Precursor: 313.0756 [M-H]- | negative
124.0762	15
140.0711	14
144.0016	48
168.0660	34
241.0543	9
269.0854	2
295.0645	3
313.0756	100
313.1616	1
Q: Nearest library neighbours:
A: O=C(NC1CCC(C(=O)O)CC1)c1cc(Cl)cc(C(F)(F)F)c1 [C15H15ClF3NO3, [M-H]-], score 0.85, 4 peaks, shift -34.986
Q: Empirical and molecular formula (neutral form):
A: C14H16ClFN2O3
Q: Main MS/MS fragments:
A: 295.0645 C14H13ClFN2O2-, 168.0660 C8H10NO3-, 144.0016 C6H4ClFN-, 140.0711 C7H10NO2-, 124.0762 C7H10NO-
Q: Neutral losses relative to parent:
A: H2O (water) to 295.0645
Q: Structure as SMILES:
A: CC1(C(=O)O)CCCN1CC(=O)Nc1ccc(F)cc1Cl
Q: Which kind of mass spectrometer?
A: Orbitrap ID-X
Q: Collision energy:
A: NCE 20%
